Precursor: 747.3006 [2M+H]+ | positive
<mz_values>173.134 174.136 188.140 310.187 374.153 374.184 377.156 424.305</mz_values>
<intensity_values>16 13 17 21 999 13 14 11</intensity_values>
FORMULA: C19H23N3O3S
SMILES: CC1(C)CCc2ccccc2C(NC(=O)c2ccnc(S(N)(=O)=O)c2)C1
INSTRUMENT: Bruker timsTOF Pro 2
COLLISION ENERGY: 40 eV
CCS: 276.5
